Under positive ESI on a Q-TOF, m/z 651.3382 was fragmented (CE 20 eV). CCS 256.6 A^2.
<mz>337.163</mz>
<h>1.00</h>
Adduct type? [2M+Na]+
Monoisotopic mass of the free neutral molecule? 314.1743
Which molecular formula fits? C17H22N4O2
Exercise: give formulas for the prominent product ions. 337.163 C17H22N4NaO2+
